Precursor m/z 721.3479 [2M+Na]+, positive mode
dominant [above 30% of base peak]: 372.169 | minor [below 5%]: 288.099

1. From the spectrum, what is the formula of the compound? C21H23N3O2
2. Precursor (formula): C42H46N6NaO4+
3. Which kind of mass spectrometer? Bruker timsTOF Pro 2
4. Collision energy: 40 eV
5. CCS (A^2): 260.6
